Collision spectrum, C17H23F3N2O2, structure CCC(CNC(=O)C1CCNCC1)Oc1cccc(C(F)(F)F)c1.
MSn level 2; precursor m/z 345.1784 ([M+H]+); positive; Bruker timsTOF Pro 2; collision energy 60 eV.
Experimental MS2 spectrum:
MZ = [67.0542, 68.0497, 69.0335, 77.0386, 78.0339, 80.0494, 82.0649, 84.0444, 84.0809, 93.0575, 94.0651, 112.0761, 127.0360, 145.0264]
abundance = [7, 10, 4, 20, 4, 3, 7, 6, 100, 11, 60, 49, 2, 10]
